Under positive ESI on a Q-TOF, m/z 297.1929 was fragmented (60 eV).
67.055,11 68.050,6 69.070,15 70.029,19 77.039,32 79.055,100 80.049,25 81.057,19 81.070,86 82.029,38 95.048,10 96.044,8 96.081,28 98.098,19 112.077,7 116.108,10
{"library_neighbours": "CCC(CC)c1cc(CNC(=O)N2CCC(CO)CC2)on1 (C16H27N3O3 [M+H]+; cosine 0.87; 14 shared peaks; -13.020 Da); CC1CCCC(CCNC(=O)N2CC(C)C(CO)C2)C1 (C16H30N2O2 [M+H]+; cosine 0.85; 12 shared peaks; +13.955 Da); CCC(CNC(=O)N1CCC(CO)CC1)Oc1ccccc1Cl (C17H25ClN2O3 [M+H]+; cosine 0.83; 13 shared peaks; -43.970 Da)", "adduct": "[M+H]+", "formula": "C14H24N4O3", "precursor_ion": "C14H25N4O3+", "groups": "alcohol, urea, pyrrolidine", "smiles": "CC(C)c1noc(CCNC(=O)N2CC(C)C(CO)C2)n1", "name": "(3S,4S)-3-(hydroxymethyl)-4-methyl-N-{2-[3-(propan-2-yl)-1,2,4-oxadiazol-5-yl]ethyl}pyrrolidine-1-carboxamide"}
